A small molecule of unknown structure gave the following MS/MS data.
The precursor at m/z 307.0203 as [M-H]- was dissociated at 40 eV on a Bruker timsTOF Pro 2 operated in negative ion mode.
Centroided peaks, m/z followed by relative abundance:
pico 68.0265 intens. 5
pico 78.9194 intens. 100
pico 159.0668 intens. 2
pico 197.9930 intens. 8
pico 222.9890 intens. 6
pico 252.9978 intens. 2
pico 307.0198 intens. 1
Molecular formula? C12H13BrN4O. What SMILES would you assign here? Cc1cc(NC(=O)Cn2ccnn2)cc(C)c1Br. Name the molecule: N-(4-bromo-3,5-dimethylphenyl)-2-(1H-1,2,3-triazol-1-yl)acetamide.
